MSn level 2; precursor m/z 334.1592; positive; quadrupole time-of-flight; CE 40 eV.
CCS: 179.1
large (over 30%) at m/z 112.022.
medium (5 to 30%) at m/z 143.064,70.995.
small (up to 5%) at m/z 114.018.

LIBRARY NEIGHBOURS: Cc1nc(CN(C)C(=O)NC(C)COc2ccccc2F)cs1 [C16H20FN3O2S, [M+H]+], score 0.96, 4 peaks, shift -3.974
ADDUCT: [M+H]+
CANDIDATE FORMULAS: C17H23N3O2S (+2.5 ppm), C10H20FN9OS (+7.1 ppm), C12H21F2N7S (-8.4 ppm); 48 CHNOPSFCl formulas within 10 ppm
FORMULA: C17H23N3O2S
FRAGMENTS: 143.064 C6H11N2S+, 112.022 C5H6NS+
SMILES: Cc1cccc(OCC(C)NC(=O)N(C)Cc2csc(C)n2)c1
